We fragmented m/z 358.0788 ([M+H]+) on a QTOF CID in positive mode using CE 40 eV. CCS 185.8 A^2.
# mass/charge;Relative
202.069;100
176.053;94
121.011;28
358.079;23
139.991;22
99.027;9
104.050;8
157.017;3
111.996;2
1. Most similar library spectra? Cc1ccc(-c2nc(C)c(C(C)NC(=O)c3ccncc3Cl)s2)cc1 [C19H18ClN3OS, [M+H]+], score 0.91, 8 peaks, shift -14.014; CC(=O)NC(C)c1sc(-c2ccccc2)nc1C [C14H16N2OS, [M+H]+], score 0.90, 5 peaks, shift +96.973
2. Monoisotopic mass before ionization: 357.0703
3. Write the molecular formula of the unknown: C18H16ClN3OS
4. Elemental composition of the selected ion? C18H17ClN3OS+
5. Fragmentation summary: 202.069 C12H12NS+; 176.053 C10H10NS+; 139.991 C6H3ClNO+
6. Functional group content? amide; benzene ring; pyridine; thiazole; aryl chloride
7. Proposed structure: c1(Cl)cnccc1C(=O)NC(C)c1sc(-c2ccccc2)nc1C
8. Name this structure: 3-chloro-N-[1-(4-methyl-2-phenyl-1,3-thiazol-5-yl)ethyl]pyridine-4-carboxamide
